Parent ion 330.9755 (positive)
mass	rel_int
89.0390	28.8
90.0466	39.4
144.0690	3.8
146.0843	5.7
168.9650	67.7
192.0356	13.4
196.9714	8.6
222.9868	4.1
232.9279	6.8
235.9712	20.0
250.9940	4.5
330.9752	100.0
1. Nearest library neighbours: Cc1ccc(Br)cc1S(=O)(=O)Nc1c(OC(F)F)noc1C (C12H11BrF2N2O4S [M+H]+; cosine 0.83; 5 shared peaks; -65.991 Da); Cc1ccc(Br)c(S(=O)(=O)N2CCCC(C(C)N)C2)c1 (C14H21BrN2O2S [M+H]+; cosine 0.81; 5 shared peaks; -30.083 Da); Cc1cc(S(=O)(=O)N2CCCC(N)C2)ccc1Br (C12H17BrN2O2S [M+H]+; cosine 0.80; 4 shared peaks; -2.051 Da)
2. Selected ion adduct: [M+H]+
3. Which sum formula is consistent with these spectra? C11H11BrN2O3S
4. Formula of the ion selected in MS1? C11H12BrN2O3S+
5. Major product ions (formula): 168.9650 C7H6Br+, 90.0466 C7H6+, 89.0390 C7H5+
6. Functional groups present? sulfonamide, benzene ring, aryl bromide
7. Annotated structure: Cc1ccc(Br)c(S(=O)(=O)Nc2cc(C)on2)c1
8. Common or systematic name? 2-bromo-5-methyl-N-(5-methyl-1,2-oxazol-3-yl)benzene-1-sulfonamide
9. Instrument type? Bruker timsTOF Pro 2
10. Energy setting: 20/40/60 eV combined
11. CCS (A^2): 159.6
